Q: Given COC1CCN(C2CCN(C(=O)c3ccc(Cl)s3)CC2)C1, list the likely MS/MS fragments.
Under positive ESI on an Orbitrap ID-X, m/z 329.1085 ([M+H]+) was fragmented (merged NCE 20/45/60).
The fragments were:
mz_array = np.array([70.065, 102.091, 110.096, 114.091, 144.951, 173.977, 228.024, 329.108])
intensity_array = np.array([4, 2, 6, 5, 100, 4, 13, 79])
label = ["C4H8N+", "C5H12NO+", "C7H12N+", "C6H12NO+", "C5H2ClOS+", "C6H5ClNOS+", "C10H11ClNOS+", "C15H22ClN2O2S+"]
